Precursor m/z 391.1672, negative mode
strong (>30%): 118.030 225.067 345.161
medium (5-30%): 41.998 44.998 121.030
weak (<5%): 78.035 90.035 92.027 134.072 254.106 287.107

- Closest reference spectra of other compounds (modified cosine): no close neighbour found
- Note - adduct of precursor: [M+HCOO]-
- State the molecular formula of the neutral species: C22H22N2O2
- Neutral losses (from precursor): CH2O2 (formic acid from the adduct) to 345.161
- Note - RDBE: 13
- Key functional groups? amide, benzene ring, pyridine
- Connectivity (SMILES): CCOc1ccc(C(Cc2ccccc2)NC(=O)c2ccncc2)cc1
- Exam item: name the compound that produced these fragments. N-[1-(4-ethoxyphenyl)-2-phenylethyl]isonicotinamide
- Which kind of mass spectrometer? Orbitrap ID-X, MSn scans merged into one pseudo-MS2
- Which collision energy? merged NCE 15/20/40/60
